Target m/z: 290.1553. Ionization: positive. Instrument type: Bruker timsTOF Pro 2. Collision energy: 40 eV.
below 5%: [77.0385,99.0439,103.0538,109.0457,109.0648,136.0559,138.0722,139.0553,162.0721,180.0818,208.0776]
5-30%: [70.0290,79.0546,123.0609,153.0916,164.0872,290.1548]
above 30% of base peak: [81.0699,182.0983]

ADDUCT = [M+H-NH3]+
PRECURSOR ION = C17H21FNO2+
DIAGNOSTIC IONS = 109.0457 = fluorobenzyl; 77.0385 = phenyl
FORMULA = C17H23FN2O2
NAME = 3-[2-(2-fluorophenyl)morpholine-4-carbonyl]cyclohexan-1-amine
SMILES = NC1CCCC(C(=O)N2CCOC(c3ccccc3F)C2)C1
